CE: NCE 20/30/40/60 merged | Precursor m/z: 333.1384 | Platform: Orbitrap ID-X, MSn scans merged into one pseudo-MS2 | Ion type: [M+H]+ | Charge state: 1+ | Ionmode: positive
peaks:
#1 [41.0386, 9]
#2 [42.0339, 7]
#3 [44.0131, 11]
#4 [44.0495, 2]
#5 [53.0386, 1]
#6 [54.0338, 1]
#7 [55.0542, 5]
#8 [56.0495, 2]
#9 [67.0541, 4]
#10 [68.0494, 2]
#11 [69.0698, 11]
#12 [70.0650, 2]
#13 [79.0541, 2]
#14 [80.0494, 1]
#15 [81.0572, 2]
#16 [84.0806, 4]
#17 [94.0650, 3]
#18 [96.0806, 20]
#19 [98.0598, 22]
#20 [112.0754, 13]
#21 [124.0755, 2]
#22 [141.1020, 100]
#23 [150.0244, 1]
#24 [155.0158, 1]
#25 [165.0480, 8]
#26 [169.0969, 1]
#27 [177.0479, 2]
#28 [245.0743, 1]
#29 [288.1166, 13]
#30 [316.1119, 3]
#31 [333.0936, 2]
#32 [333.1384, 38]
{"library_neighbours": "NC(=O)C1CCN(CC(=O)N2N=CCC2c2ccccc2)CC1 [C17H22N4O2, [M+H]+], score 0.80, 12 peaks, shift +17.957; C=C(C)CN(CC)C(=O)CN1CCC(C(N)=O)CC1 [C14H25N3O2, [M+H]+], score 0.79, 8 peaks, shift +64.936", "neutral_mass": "332.1307", "formula": "C16H20N4O2S", "fragments": "288.1166 C15H18N3OS+; 141.1020 C7H13N2O+; 112.0754 C6H10NO+; 98.0598 C5H8NO+; 96.0806 C6H10N+", "groups": "amide, tertiary amine, benzene ring, piperidine, thiazole", "smiles": "Cc1ccc2nc(NC(=O)CN3CCC(C(N)=O)CC3)sc2c1"}
